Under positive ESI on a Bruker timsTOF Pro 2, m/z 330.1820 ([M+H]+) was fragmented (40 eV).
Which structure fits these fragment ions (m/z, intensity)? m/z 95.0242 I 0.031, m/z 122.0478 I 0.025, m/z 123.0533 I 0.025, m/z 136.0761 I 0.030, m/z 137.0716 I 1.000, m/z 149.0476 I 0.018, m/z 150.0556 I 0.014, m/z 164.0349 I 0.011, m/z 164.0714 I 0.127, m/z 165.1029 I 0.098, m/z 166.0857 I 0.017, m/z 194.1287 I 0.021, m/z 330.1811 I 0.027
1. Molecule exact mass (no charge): 329.1739
2. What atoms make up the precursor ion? C18H24N3O3+
3. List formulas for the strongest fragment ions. 165.1029 C9H13N2O+; 164.0714 C9H10NO2+; 137.0716 C7H9N2O+
4. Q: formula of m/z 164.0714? C9H10NO2+
5. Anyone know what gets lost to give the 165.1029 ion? C9H11NO2
6. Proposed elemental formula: C18H23N3O3
7. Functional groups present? amide, methoxy, benzene ring, pyrazole
8. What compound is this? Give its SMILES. CCn1nc(C(C)C)cc1C(=O)N1CCOc2ccc(OC)cc21
